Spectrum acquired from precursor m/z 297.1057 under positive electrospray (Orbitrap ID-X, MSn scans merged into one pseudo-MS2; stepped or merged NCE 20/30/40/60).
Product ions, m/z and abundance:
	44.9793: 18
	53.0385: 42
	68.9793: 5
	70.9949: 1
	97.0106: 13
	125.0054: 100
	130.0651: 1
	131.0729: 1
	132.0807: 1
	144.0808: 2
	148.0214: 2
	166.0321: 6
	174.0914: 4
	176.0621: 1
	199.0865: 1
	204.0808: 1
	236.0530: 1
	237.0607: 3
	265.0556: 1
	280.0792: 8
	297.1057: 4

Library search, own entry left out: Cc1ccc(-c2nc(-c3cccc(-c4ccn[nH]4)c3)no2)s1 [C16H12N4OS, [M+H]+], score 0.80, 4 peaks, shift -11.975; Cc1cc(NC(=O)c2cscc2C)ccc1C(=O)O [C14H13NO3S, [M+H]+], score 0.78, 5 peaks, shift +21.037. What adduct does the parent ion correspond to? [M+H-H2O]+. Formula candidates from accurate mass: C11H17F3N2O5 (+0.1 ppm), C17H18N2O2S (+0.3 ppm), C9H22N4O4S2 (+2.4 ppm); 26 CHNOPSFCl formulas within 5 ppm. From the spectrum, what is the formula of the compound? C17H18N2O2S. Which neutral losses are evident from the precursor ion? H3N (ammonia) to 280.0792. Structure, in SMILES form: Cc1csc(C(=O)NCC(O)c2cn(C)c3ccccc23)c1.
